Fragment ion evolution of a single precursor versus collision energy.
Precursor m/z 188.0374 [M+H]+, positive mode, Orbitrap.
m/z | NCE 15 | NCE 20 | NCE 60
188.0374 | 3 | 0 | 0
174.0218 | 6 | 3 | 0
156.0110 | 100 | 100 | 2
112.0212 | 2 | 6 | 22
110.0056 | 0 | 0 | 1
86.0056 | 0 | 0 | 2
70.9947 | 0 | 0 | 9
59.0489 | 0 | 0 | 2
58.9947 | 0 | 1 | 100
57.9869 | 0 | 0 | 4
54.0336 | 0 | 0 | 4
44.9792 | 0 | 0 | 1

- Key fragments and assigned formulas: 156.0110 C6H6NO2S+, 112.0212 C5H6NS+
- Which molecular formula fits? C7H9NO3S
- Translate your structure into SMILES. COC(C)c1ncc(C(=O)O)s1
